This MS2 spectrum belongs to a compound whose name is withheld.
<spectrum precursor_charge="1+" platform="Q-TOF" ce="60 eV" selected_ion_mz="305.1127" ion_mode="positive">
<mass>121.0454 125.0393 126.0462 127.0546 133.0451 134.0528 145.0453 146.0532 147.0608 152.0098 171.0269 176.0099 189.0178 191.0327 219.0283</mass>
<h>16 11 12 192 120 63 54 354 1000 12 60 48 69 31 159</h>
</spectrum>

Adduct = [M+H]+
Formula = C16H17FN2OS
Smiles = Cc1sc(C(=O)N2CCC(N)C2)cc1-c1ccc(F)cc1
